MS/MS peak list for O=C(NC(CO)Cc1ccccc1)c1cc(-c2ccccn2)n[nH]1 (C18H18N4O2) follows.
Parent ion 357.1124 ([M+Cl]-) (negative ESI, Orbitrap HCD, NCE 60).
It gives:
41.998=39,84.009=4,144.056=100,187.062=22,213.076=5
